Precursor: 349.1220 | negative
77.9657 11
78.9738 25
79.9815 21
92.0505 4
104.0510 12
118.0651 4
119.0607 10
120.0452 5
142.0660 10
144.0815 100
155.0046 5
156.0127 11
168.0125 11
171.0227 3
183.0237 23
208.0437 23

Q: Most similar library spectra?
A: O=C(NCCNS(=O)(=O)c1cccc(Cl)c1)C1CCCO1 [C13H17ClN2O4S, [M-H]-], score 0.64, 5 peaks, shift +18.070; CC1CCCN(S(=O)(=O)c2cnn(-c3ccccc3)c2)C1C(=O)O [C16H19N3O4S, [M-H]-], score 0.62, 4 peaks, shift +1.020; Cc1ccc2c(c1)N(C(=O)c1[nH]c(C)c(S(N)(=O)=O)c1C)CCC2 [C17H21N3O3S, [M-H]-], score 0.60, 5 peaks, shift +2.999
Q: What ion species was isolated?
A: [M-H]-
Q: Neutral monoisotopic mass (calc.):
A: 350.1300
Q: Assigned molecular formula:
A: C17H22N2O4S
Q: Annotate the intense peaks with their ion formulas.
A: 208.0437 C10H10NO2S-; 144.0815 C10H10N-; 78.9738 HNO2S-
Q: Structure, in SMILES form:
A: NS(=O)(=O)c1ccc(N2CCCC3(CC=CCC3)C2)c(C(=O)O)c1
Q: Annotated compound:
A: 2-{2-azaspiro[5.5]undec-8-en-2-yl}-5-sulfamoylbenzoic acid
Q: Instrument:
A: Bruker timsTOF Pro 2
Q: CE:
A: 60 eV
Q: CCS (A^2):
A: 186.8
